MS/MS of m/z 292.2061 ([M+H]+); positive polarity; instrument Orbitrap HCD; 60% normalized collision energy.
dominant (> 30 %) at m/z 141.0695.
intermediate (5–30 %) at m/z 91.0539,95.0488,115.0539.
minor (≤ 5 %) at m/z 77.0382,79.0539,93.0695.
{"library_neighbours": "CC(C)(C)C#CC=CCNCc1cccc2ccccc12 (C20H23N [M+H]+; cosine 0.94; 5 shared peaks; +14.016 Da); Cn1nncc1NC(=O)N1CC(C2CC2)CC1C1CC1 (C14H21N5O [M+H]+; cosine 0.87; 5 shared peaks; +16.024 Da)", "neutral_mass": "291.1987", "formula": "C21H25N", "fragments": "141.0695 C11H9+; 115.0539 C9H7+; 91.0539 C7H7+", "diagnostic_ions": "91.0539 = benzyl/tropylium, 77.0382 = phenyl", "class": "Naphthalenes", "smiles": "CN(CC=CC#CC(C)(C)C)Cc1cccc2ccccc12", "name": "terbinafine"}
